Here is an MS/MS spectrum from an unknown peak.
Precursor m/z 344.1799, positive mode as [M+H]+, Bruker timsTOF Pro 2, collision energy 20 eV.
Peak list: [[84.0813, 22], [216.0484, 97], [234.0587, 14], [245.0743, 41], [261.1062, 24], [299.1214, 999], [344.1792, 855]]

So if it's [M+H]+, the molecule itself is 344.1799 - 1.0073 = 343.1726 Da.
Accurate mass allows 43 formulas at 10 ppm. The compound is C19H25N3OS (+2.3 ppm, 9 rings plus double bonds).
Here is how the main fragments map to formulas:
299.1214 C17H19N2OS+, loss of dimethylamine or ethylamine (C2H7N)
245.0743 C13H13N2OS+, loss of C6H13N
216.0484 C12H10NOS+, loss of C7H16N2
Product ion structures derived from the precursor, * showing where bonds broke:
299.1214 *C1CCCN(C(=O)c2csc(Cc3ccc(C)cc3)n2)C1
216.0484 *C(=O)c1csc(Cc2ccc(C)cc2)n1
Match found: C19H25N3OS / Cc1ccc(Cc2nc(C(=O)N3CCCC(N(C)C)C3)cs2)cc1
